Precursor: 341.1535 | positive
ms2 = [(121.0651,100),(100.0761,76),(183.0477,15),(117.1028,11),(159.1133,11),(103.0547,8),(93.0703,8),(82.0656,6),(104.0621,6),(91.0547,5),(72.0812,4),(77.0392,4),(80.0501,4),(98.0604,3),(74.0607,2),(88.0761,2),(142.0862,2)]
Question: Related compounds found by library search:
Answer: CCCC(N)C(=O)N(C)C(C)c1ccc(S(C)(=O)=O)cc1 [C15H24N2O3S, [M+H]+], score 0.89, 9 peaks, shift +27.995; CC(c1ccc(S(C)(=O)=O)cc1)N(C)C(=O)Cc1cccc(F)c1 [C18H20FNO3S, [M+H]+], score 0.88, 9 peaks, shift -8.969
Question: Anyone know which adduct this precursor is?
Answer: [M+H]+
Question: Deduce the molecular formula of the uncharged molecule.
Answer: C16H24N2O4S
Question: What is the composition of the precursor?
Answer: C16H25N2O4S+
Question: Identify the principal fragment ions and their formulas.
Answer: 183.0477 C9H11O2S+; 159.1133 C7H15N2O2+; 117.1028 C5H13N2O+; 103.0547 C8H7+; 100.0761 C5H10NO+
Question: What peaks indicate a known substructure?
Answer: 100.0761 = methylene-morpholinium; 91.0547 = benzyl/tropylium; 77.0392 = phenyl
Question: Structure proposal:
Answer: CC(=O)NCC1CN(C(C)c2ccc(S(C)(=O)=O)cc2)CCO1
Question: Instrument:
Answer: Bruker timsTOF Pro 2
Question: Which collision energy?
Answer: 40 eV
Question: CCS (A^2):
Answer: 182.5
